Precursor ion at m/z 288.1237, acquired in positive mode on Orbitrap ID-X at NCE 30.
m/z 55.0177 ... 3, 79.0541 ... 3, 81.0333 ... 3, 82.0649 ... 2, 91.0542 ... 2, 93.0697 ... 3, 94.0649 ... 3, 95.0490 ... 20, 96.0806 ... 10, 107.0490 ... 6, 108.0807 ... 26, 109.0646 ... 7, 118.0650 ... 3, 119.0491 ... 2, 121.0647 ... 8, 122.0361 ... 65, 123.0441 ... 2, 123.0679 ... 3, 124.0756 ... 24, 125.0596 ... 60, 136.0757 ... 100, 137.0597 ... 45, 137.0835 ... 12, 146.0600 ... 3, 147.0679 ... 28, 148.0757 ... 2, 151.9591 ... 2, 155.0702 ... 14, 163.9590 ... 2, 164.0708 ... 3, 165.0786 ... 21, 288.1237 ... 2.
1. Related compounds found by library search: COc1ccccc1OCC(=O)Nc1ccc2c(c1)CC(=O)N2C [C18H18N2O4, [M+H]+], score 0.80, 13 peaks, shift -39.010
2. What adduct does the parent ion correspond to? [M+H-H2O]+
3. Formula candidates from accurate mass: C9H16F5N5O (-1.7 ppm), C16H19NO5 (+2.2 ppm), C14H21F2NO2S (+2.9 ppm), C14H24FNOS2 (-4.4 ppm); 15 CHNOPSFCl formulas within 5 ppm
4. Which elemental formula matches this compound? C16H19NO5
5. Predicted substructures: amide, alcohol, methoxy, benzene ring, furan
6. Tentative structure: COc1ccccc1OCC(=O)NCC(C)(O)c1ccco1
